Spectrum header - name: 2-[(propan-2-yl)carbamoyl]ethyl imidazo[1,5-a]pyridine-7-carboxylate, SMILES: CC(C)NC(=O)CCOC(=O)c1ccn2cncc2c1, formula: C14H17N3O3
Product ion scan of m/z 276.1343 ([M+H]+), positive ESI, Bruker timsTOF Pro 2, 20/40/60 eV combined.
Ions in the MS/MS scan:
tall: m/z 136.0400,163.0509,276.1351
medium: m/z 80.0498,108.0449,114.0919
short: m/z 72.0449,118.0296
Ion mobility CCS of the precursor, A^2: 171.8
